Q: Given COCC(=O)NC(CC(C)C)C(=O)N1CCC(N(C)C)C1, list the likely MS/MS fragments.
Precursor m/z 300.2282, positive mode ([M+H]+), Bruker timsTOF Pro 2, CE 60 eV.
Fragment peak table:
s, above 30% of base peak: [70.0658 [C4H8N+],87.0922 [C4H11N2+],98.0969 [C6H12N+]]
m, 5-30%: [68.0500 [C4H6N+],82.0657 [C5H8N+],84.0812 [C5H10N+],86.0970 [C5H12N+],115.1235 [C6H15N2+]]
Ion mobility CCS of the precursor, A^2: 173.8
